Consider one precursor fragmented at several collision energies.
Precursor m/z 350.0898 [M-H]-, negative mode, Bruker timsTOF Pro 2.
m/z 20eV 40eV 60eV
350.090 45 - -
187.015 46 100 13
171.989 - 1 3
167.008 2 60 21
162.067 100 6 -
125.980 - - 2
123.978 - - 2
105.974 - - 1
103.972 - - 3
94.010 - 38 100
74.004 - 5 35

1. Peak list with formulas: 187.015 C7H5F2N2S-, 167.008 C7H4FN2S-, 162.067 C8H8N3O-, 74.004 C5N-
2. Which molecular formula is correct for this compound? C15H15F2N5OS
3. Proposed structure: Cn1nc(C(F)F)c2cc(C(=O)NC3CCc4[nH]ncc4C3)sc21
